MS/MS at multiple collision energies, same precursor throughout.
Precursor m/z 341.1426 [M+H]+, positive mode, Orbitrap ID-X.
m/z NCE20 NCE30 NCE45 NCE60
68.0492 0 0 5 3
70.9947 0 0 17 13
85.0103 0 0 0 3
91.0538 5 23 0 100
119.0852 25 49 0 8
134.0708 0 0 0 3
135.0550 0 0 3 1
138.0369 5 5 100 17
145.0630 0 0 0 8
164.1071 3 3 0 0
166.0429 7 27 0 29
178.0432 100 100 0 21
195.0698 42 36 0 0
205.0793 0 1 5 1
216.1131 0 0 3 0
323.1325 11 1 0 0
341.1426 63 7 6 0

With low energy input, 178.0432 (C8H8N3S+) is the prominent product ion; with high energy input, 91.0538 (C7H7+) is.
FRAGMENTS: 323.1325 C18H19N4S+; 195.0698 C8H11N4S+; 178.0432 C8H8N3S+; 166.0429 C7H8N3S+; 119.0852 C9H11+; 91.0538 C7H7+
FORMULA: C18H20N4OS
SMILES: c1(-n2cccn2)nc(CCNC(=O)C(CC)c2ccccc2)cs1
